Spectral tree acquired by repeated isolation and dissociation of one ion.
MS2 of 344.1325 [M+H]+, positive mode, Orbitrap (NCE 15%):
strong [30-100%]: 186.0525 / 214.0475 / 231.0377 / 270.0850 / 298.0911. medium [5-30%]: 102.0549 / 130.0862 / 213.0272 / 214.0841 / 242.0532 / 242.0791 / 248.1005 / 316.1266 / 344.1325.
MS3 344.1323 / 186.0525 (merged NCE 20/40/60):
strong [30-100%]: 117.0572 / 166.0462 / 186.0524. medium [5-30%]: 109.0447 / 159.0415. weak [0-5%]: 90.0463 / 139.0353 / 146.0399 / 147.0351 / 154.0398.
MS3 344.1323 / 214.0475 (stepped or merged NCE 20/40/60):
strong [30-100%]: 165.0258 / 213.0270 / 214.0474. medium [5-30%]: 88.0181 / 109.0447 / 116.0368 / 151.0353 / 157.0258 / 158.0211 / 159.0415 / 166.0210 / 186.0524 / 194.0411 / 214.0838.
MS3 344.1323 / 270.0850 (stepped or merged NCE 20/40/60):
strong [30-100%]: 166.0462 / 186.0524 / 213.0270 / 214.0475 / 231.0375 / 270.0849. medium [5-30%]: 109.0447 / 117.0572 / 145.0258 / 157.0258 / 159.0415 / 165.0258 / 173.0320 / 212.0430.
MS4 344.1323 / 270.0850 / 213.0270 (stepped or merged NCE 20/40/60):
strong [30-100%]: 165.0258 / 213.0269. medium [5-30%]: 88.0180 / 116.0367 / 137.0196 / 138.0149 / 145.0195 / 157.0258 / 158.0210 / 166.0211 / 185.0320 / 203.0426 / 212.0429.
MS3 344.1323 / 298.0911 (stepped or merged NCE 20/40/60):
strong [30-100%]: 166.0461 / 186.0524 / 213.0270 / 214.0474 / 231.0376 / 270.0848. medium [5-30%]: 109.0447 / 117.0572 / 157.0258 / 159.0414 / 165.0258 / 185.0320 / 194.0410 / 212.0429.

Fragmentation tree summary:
C14H17F3N5O2+, minus C2H6O gives C12H11F3N5O+
formula	C14H16F3N5O2
smiles	CCOCCCNC(=O)c1nnn(-c2ccc(C(F)(F)F)cc2)n1
